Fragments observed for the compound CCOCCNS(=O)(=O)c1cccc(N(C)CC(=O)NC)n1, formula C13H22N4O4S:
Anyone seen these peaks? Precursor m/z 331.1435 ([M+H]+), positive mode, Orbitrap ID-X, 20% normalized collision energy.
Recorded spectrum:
ion at 70.0651, 4 [C4H8N+]; ion at 121.0761, 5 [C7H9N2+]; ion at 139.0866, 13; ion at 164.1184, 4; ion at 228.0804, 34 [C9H14N3O2S+]; ion at 272.1066, 100 [C11H18N3O3S+]; ion at 300.1016, 19 [C12H18N3O4S+]
